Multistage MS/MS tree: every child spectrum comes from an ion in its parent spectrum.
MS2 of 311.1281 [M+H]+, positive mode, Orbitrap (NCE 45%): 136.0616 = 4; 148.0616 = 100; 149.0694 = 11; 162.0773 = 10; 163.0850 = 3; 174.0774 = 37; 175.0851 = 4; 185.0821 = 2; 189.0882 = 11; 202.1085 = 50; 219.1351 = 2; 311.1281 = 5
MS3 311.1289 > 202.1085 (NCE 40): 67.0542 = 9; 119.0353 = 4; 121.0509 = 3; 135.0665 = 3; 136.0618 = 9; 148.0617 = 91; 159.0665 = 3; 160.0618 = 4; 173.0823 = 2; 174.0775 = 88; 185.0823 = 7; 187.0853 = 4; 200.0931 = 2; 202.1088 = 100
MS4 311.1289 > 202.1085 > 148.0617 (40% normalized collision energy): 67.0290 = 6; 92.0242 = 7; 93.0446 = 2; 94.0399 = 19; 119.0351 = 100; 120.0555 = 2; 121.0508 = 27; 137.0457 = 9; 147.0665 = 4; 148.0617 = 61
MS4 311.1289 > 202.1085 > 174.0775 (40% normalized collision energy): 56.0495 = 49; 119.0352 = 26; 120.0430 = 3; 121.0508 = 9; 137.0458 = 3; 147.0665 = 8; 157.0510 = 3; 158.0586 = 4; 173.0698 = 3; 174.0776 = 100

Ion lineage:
C12H19N6O2S+ -(C2H7NO2S)-> C10H12N5+ -(C4H6)-> C6H6N5+
C12H19N6O2S+ -(C2H7NO2S)-> C10H12N5+ -(C2H4)-> C8H8N5+
{"formula": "C12H18N6O2S", "smiles": "CCS(=O)(=O)NC1CCN(c2ncnc3nc[nH]c23)CC1"}
